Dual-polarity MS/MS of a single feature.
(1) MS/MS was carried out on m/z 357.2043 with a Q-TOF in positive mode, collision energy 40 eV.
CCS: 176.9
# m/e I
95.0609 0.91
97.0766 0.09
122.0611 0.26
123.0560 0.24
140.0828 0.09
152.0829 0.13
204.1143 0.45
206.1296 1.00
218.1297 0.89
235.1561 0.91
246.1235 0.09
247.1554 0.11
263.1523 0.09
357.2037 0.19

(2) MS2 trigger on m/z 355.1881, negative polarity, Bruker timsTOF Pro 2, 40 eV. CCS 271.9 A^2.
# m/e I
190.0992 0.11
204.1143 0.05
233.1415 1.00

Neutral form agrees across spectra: 356.1970 from 357.2043 as [M+H]+, 356.1954 from 355.1881 as [M-H]-.
Formula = C18H24N6O2
Fragments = from the [M-H]- precursor, 233.1415 C12H17N4O-; 204.1143 C11H14N3O-; 190.0992 C10H12N3O-
Smiles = C1CCN(c2nc(O)cc(C3CCN(C(=O)Cn4nccc4C)C3)n2)C1
Name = 1-{3-[6-hydroxy-2-(pyrrolidin-1-yl)pyrimidin-4-yl]pyrrolidin-1-yl}-2-(5-methyl-1H-pyrazol-1-yl)ethan-1-one
